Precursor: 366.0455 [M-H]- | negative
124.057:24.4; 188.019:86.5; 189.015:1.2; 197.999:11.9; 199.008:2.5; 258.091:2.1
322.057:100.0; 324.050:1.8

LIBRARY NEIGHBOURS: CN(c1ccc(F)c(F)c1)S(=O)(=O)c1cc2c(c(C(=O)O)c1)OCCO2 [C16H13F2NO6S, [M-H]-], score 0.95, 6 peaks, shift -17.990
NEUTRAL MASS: 367.0526
CANDIDATE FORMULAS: C11H13Cl2F2N7O (+0.3 ppm), C16H14FNO6S (+0.5 ppm), C11H17N3O7S2 (+5.4 ppm), C20H6FN5O2 (+6.1 ppm), C16H15ClFN3O2S (-8.1 ppm); 141 CHNOPSFCl formulas within 10 ppm
FORMULA: C16H14FNO6S
FRAGMENTS: 322.057 C15H13FNO4S-; 197.999 C8H6O4S-; 188.019 C7H7FNO2S-; 124.057 C7H7FN-
SMILES: CN(c1ccc(F)cc1)S(=O)(=O)c1cc2c(c(C(=O)O)c1)OCCO2
NAME: 7-[(4-fluorophenyl)(methyl)sulfamoyl]-2,3-dihydro-1,4-benzodioxine-5-carboxylic acid
INSTRUMENT: Bruker timsTOF Pro 2
COLLISION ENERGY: 20 eV
CCS: 181.7
